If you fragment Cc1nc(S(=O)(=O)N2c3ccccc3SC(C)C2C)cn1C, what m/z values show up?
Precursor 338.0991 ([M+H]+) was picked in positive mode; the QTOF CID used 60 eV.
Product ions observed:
104.050 ... 16
109.011 ... 11 C6H5S+
117.058 ... 12 C8H7N+
118.065 ... 13 C8H8N+
130.065 ... 31
131.073 ... 38
136.022 ... 14 C7H6NS+
141.057 ... 4
144.081 ... 5 C10H10N+
146.097 ... 17 C10H12N+
149.030 ... 65 C8H7NS+
150.037 ... 47 C8H8NS+
163.046 ... 5 C9H9NS+
164.053 ... 100 C9H10NS+
166.050 ... 6
173.084 ... 12
